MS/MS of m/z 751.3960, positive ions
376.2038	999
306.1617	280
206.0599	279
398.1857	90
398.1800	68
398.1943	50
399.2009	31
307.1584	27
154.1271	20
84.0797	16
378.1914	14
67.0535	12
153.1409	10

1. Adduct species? [2M+H]+
2. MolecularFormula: C23H25N3O2
3. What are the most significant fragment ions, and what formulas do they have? 376.2038 C23H26N3O2+; 306.1617 C19H20N3O+; 206.0599 C14H8NO+
4. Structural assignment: CC(C)C(=O)N1CCC(NC(=O)c2ccccc2-c2ccccc2C#N)CC1
5. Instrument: Bruker timsTOF Pro 2
6. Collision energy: 40 eV
7. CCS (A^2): 267.6
